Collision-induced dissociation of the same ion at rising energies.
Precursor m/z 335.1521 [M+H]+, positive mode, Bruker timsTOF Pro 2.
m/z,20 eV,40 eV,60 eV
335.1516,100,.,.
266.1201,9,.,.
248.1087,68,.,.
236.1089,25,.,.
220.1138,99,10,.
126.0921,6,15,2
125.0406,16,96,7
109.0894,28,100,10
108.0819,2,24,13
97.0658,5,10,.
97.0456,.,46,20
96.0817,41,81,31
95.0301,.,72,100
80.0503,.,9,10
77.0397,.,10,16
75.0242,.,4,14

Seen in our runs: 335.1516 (C16H20FN4O3+) tops the low-energy scan, 95.0301 (C6H4F+) tops the high-energy scan.
FRAGMENTS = 248.1087 C14H15FNO2+; 236.1089 C13H15FNO2+; 220.1138 C13H15FNO+; 126.0921 C7H12NO+; 125.0406 C7H6FO+; 97.0658 C6H9O+; 97.0456 C6H6F+; 96.0817 C6H10N+
FORMULA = C16H19FN4O3
SMILES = O=C(COc1cccc(F)c1)N1CCCC(O)(Cn2ccnn2)C1
